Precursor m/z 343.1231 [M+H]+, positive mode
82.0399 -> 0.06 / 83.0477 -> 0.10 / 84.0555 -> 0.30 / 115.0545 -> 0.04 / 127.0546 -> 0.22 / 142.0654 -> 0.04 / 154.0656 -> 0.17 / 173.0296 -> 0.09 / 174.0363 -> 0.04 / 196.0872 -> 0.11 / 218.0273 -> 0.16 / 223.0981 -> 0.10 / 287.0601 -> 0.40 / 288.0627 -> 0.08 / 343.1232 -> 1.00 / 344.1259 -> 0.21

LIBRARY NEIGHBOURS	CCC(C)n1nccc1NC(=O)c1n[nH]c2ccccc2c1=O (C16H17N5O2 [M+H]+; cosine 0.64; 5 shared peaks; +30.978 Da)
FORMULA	C17H18N4O2S
FRAGMENTS	287.0601 C13H11N4O2S+, 223.0981 C13H11N4+, 218.0273 C11H8NO2S+, 173.0296 C10H7NS+, 154.0656 C11H8N+, 127.0546 C10H7+, 84.0555 C3H6N3+, 82.0399 C3H4N3+
GROUPS	aniline nitrogen, sulfonamide, benzene ring
SMILES	CC(C)Cn1ncnc1CN1c2cccc3cccc(c23)S1(=O)=O
INSTRUMENT	Bruker timsTOF Pro 2
COLLISION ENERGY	stepped 20/40/60 eV
CCS	177.2
